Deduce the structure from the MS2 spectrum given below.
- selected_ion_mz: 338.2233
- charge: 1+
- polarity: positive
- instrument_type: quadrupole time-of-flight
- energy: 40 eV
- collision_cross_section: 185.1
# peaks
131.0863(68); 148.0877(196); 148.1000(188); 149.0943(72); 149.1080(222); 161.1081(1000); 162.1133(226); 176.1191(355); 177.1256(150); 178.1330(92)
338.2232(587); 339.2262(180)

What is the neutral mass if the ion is [M+H]+? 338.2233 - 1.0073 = 337.2160 Da.
Accurate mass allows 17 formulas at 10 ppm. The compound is C21H27N3O (+1.8 ppm, 10 rings plus double bonds).
Peak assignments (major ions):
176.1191 C10H14N3+, loss of C11H14O
161.1081 C10H13N2+, loss of C11H15NO
149.1080 C9H13N2+, loss of C12H15NO
148.1000 C9H12N2+, loss of C12H16NO
148.0877 C8H10N3+, loss of C13H18O
It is 4-phenyl-N-{[6-(pyrrolidin-1-yl)pyridin-3-yl]methyl}oxan-4-amine, C21H27N3O; SMILES string c1ccc(C2(NCc3ccc(N4CCCC4)nc3)CCOCC2)cc1.
